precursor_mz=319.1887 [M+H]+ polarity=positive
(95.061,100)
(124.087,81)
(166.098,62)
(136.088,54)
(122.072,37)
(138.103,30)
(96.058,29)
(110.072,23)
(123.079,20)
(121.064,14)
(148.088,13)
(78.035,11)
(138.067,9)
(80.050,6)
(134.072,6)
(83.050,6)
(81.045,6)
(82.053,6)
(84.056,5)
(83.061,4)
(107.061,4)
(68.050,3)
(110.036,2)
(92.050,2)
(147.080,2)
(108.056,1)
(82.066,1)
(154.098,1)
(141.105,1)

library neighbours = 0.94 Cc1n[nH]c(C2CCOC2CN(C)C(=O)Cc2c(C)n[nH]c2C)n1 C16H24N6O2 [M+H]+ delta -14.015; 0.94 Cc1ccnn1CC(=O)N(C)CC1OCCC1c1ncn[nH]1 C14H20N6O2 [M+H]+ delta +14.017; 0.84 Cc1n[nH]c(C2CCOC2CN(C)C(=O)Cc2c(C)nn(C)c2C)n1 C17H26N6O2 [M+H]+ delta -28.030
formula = C15H22N6O2
precursor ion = C15H23N6O2+
fragments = 166.098 C8H12N3O+; 136.088 C7H10N3+; 124.087 C6H10N3+; 122.072 C6H8N3+; 95.061 C5H7N2+
groups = amide; pyrazole
smiles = Cc1n[nH]c(C2CCOC2CN(C)C(=O)Cn2nccc2C)n1
instrument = Bruker timsTOF Pro 2
collision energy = 60 eV
